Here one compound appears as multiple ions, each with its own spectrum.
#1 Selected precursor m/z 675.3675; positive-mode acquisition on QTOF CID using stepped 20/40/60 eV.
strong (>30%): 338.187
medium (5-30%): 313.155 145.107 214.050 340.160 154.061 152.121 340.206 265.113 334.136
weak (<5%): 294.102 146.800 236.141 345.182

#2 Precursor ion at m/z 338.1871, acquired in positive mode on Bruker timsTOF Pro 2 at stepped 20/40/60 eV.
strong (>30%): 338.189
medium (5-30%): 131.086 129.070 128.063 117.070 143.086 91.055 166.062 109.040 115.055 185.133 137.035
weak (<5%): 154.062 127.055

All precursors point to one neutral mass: 337.1801 from 675.3675 as [2M+H]+, 337.1798 from 338.1871 as [M+H]+.
FORMULA: C20H23N3O2
FRAGMENTS: from the [M+H]+ precursor, 143.086 C11H11+; 131.086 C10H11+; 129.070 C10H9+; 128.063 C10H8+; 117.070 C9H9+
SMILES: COc1cc(C(=O)N2CCCC3(CCCc4ccccc43)C2)ncn1
